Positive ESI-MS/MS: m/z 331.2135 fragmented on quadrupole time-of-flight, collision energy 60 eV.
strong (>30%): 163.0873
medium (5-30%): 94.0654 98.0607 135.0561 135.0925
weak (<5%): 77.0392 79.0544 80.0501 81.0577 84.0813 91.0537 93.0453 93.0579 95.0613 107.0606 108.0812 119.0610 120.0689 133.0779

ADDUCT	[M+H]+
NEUTRAL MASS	330.2056
PRECURSOR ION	C18H27N4O2+
FRAGMENTS	163.0873 C9H11N2O+, 135.0925 C8H11N2+, 135.0561 C7H7N2O+, 98.0607 C5H8NO+, 94.0654 C6H8N+
FORMULA	C18H26N4O2
RDBE	8
GROUPS	amide, pyrrolidine, pyrazole
SMILES	O=C(c1c2c(nn1C)CCCC2)N1CCC(C(=O)N2CCCC2)C1
